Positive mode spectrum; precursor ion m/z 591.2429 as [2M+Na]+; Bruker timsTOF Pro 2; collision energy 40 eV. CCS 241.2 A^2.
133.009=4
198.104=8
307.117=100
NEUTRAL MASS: 284.1273
FORMULA: C15H16N4O2
SMILES: CC(C)n1c(NC(=O)Cc2ccon2)nc2ccccc21
NAME: 2-(1,2-oxazol-3-yl)-N-[1-(propan-2-yl)-1H-1,3-benzodiazol-2-yl]acetamide
